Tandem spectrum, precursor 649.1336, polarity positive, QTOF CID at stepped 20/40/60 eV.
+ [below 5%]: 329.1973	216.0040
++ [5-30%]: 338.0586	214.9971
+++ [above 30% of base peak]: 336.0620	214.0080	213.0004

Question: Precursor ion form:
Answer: [2M+Na]+
Question: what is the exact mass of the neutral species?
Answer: 313.0719
Question: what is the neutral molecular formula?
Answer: C13H16FN3OS2
Question: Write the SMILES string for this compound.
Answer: CC(c1ccccc1F)S(=O)Cc1nsc(N(C)C)n1
